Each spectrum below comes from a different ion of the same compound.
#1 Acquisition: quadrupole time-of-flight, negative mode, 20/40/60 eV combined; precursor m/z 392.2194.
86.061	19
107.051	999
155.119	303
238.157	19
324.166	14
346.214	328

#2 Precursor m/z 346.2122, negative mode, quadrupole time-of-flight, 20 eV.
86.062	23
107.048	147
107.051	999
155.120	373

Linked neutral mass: 347.2212 from 392.2194 as [M+HCOO]-, 347.2195 from 346.2122 as [M-H]-
Formula: C19H29N3O3
Fragments: from the [M+HCOO]- precursor, 346.214 C19H28N3O3-; 155.119 C8H15N2O-; 107.051 C7H7O-
Smiles: CCNC(=O)C1CCCN(C(=O)NC(C)COc2cccc(C)c2)C1
